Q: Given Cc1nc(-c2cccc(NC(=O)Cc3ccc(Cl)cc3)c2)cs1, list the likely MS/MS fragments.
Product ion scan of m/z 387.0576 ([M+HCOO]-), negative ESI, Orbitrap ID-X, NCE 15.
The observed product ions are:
mz,intensity,formula
341.0521,999,C18H14ClN2OS-
125.0160,50,C7H6Cl-
44.9977,67,
